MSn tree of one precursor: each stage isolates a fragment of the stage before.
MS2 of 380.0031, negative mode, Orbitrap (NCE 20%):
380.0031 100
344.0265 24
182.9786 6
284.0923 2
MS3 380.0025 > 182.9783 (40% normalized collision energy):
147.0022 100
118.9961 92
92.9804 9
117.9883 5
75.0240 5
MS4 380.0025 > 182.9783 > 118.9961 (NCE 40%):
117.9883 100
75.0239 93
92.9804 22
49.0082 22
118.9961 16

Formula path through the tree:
C16H12Cl2N3O2S- -(C9H8ClNO2)-> C7H4ClN2S-
What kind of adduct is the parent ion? [M-H]-. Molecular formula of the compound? C16H13Cl2N3O2S. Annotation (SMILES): O=C(NCC(O)c1cccc(Cl)c1)c1cn[nH]c1-c1ccc(Cl)s1.
